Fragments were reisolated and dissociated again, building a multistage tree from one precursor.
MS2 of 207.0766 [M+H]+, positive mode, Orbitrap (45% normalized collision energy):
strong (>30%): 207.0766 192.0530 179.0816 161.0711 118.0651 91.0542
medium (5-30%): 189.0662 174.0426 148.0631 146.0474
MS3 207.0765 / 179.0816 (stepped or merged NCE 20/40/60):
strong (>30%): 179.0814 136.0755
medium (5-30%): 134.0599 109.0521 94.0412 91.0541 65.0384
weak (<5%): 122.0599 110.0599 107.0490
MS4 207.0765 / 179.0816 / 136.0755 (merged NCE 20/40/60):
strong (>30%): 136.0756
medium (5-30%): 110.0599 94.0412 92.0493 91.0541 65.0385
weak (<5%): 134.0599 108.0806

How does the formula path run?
C10H11N2O3+, minus CO gives C9H11N2O2+, minus CHNO gives C8H10NO+
{"formula": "C10H10N2O3", "name": "3-(2-oxoimidazolidin-1-yl)benzoic acid", "smiles": "O=C(O)c1cccc(N2CCNC2=O)c1"}
